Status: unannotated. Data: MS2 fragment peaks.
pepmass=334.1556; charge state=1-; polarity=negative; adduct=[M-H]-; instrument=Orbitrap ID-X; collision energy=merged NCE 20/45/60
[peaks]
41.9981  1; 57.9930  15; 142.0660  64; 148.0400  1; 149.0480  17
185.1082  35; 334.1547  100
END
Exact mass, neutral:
335.1634
Give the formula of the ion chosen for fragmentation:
C20H20N3O2-
Annotated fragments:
185.1082 C12H13N2-, 149.0480 C8H7NO2-, 142.0660 C10H8N-, 57.9930 CNO2-
The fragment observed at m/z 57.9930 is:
CNO2-
For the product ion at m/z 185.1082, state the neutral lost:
C8H7NO2
Predicted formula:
C20H21N3O2
Q: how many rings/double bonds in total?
12
Classification:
Organoheterocyclic compounds > Indoles and derivatives > N-alkylindoles
Predicted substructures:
amide, tertiary amine, benzene ring, indole
Proper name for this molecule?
Tubastatin A
Putative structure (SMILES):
CN1CCc2c(c3ccccc3n2Cc2ccc(C(=O)NO)cc2)C1
